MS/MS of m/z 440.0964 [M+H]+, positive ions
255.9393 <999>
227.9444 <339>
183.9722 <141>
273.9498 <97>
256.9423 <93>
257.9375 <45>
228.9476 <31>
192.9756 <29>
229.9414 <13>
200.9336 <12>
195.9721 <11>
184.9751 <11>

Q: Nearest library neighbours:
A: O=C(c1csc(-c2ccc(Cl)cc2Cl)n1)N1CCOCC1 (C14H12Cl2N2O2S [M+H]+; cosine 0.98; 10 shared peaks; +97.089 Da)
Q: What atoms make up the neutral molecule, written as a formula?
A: C20H23Cl2N3O2S
Q: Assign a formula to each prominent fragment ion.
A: 255.9393 C10H4Cl2NOS+; 227.9444 C9H4Cl2NS+
Q: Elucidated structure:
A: NC1CCOC(C2CCCN(C(=O)c3csc(-c4ccc(Cl)cc4Cl)n3)C2)C1
Q: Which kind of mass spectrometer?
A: Bruker timsTOF Pro 2
Q: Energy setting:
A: 60 eV
Q: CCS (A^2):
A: 198.2
